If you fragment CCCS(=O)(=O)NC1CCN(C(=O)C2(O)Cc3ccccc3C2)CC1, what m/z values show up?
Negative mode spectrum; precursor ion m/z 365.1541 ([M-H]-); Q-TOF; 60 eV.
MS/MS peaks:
131.051 100
63.964 33
163.054 20
78.974 17
205.101 12
162.046 11
122.028 9
64.971 9
79.982 8
148.044 4
90.985 3
130.043 3
144.036 2
Ion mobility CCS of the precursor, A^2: 192.7
